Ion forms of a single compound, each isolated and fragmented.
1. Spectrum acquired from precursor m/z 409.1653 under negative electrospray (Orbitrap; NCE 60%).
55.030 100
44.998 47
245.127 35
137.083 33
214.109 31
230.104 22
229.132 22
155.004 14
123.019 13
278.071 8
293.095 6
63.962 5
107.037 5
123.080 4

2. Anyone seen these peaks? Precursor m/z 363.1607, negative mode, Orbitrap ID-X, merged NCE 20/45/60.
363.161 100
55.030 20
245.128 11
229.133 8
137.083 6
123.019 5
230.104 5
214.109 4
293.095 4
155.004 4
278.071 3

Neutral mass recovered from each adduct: 364.1671 from 409.1653 as [M+HCOO]-, 364.1680 from 363.1607 as [M-H]-.
1. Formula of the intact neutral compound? C16H24N6O2S
2. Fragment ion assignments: from the [M-H]- precursor, 293.095 C12H15N5O2S-, 214.109 C11H12N5-, 137.083 C6H9N4-
3. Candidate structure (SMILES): CC(C)c1nnc(CNc2ccc(S(=O)(=O)N3CCCC3)cn2)n1C
